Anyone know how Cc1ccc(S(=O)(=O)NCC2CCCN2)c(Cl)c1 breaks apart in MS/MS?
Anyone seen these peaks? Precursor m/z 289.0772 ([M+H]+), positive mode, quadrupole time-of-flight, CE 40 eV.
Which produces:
+++ >30%: 84.0811 [C5H10N+], 125.0158 [C7H6Cl+]
++ 5-30%: 82.0655 [C5H8N+], 141.0109, 153.0216, 188.9779 [C7H6ClO2S+]
+ <5%: 89.0389 [C7H5+]
Ion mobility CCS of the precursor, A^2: 164.1
